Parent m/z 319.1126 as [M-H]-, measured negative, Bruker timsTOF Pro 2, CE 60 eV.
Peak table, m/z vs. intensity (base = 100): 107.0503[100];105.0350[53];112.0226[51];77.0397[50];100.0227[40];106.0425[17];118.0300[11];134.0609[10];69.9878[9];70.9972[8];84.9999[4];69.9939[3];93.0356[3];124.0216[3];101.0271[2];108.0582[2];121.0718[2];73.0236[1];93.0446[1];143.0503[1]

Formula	C16H20N2O3S
Smiles	CCc1nc(CN(C)Cc2ccc(OCC(=O)O)cc2)cs1
